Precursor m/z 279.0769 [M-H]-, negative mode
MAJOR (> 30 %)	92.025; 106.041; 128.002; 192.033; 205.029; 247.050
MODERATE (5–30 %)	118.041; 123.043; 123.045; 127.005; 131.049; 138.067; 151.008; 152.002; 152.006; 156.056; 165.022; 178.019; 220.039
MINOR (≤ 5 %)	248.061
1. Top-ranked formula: C11H13ClN6O
2. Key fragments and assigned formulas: 248.061 C10H9ClN6-; 178.019 C8H5ClN3-; 152.002 C6H3ClN3-; 151.008 C7H4ClN2-; 128.002 C4H3ClN3-; 118.041 C6H4N3-; 106.041 C5H4N3-; 92.025 C4H2N3-
3. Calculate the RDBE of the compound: 8
4. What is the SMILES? COC1CN(c2ncc(Cl)cn2)CC1c1c[nH]nn1
5. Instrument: Bruker timsTOF Pro 2
6. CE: 40 eV
7. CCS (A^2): 167.9
